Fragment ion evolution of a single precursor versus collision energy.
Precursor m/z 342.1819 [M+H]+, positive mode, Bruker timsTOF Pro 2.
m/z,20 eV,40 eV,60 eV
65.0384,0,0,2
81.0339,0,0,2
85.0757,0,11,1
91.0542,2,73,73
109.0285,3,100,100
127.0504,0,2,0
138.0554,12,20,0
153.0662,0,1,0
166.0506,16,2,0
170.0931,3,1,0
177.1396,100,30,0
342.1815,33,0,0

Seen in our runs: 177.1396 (C11H17N2+) tops the low-energy scan, 109.0285 (C6H5O2+) tops the high-energy scan.
{"fragments": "177.1396 C11H17N2+, 166.0506 C8H8NO3+, 138.0554 C7H8NO2+, 109.0285 C6H5O2+, 91.0542 C7H7+, 85.0757 C4H9N2+", "formula": "C19H23N3O3", "smiles": "Cc1ccoc1C(=O)NCC(=O)N1CCN(Cc2ccccc2)CC1"}
